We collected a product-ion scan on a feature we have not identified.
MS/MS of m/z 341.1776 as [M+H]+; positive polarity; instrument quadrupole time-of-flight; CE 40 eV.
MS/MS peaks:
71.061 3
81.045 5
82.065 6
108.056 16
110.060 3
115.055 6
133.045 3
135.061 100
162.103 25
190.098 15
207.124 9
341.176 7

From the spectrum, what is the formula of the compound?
C19H21FN4O
Connectivity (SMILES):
c12ccc(F)cc1C(NC(=O)C1CCN(c3cnccn3)CC1)CC2
